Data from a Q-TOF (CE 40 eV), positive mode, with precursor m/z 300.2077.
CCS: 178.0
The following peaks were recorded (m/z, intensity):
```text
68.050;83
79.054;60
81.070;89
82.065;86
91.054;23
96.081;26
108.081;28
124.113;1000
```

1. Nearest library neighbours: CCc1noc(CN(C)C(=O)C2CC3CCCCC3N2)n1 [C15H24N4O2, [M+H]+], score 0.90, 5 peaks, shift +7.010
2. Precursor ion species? [M+H]+
3. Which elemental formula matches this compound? C18H25N3O
4. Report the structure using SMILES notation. N(c1cccc(NC(C)=O)c1)C1CC2CCC(C1)N2C1CC1
